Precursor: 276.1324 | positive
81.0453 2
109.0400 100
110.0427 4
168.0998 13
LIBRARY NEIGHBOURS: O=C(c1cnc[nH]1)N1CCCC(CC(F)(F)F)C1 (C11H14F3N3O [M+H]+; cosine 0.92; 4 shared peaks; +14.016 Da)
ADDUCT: [M+H]+
NEUTRAL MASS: 275.1245
FORMULA: C12H16F3N3O
PRECURSOR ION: C12H17F3N3O+
FRAGMENTS: 168.0998 C7H13F3N+; 109.0400 C5H5N2O+
SMILES: Cc1c[nH]nc1C(=O)N1CCC(CC(F)(F)F)CC1
NAME: 1-(4-methyl-1H-pyrazole-3-carbonyl)-4-(2,2,2-trifluoroethyl)piperidine
INSTRUMENT: Bruker timsTOF Pro 2
COLLISION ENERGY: 40 eV
CCS: 159.6
